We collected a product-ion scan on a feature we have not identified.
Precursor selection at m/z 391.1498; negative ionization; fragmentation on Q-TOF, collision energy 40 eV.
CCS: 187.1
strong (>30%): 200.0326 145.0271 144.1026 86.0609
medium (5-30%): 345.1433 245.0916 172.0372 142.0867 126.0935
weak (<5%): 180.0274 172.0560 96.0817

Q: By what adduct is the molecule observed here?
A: [M+HCOO]-
Q: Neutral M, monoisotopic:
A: 346.1504
Q: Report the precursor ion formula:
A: C17H22F3N2O5-
Q: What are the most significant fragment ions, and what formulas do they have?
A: 245.0916 C11H12F3N2O-, 200.0326 C9H5F3NO-, 145.0271 C7H4F3-, 144.1026 C7H14NO2-, 86.0609 C4H8NO-
Q: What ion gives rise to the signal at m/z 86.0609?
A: C4H8NO-
Q: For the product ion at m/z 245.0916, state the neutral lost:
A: C6H10O4
Q: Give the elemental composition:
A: C16H21F3N2O3
Q: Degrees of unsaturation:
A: 6
Q: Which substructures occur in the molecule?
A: alcohol; urea; benzene ring; trifluoromethyl
Q: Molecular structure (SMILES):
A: CN(CC1(O)CCOCC1)C(=O)NCc1ccc(C(F)(F)F)cc1
Q: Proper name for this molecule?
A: 3-[(4-hydroxyoxan-4-yl)methyl]-3-methyl-1-{[4-(trifluoromethyl)phenyl]methyl}urea
